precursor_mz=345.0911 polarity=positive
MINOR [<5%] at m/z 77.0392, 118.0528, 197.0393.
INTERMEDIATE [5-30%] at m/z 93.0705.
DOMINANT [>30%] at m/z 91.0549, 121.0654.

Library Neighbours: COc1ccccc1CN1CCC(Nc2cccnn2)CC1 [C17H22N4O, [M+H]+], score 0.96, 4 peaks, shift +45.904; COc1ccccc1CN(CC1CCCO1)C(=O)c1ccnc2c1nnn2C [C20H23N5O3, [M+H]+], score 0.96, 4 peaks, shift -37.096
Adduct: [M+H]+
Candidate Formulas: C17H22ClFS2 (+0.8 ppm), C17H16N2O4S (+2.2 ppm), C14H14F2N2O6 (+5.3 ppm); 102 CHNOPSFCl formulas within 10 ppm
Formula: C17H16N2O4S
Fragments: 121.0654 C8H9O+; 93.0705 C7H9+; 91.0549 C7H7+
Diagnostic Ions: 91.0549 = benzyl/tropylium
Smiles: COc1ccccc1Cc1nc(-c2ccc(S(C)(=O)=O)cc2)no1
Instrument: Bruker timsTOF Pro 2
Collision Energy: 40 eV
Ccs: 184.4
